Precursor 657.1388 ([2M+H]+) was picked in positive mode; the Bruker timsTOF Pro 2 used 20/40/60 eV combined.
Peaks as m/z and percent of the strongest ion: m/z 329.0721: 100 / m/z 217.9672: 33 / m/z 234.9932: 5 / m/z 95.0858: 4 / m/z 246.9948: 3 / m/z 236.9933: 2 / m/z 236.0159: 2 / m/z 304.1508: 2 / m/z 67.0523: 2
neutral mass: 328.0648
precursor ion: C28H35Cl2N4O6S2+
fragments: 329.0721 C14H18ClN2O3S+, 234.9932 C7H8ClN2O3S+, 217.9672 C7H5ClNO3S+
formula: C14H17ClN2O3S
rdbe: 7
groups: amide, sulfonamide, benzene ring, aryl chloride
smiles: c1(Cl)cc(S(N)(=O)=O)ccc1C(=O)N1CC2CCCCC21
name: 4-[(1R,6R)-7-azabicyclo[4.2.0]octane-7-carbonyl]-3-chlorobenzene-1-sulfonamide
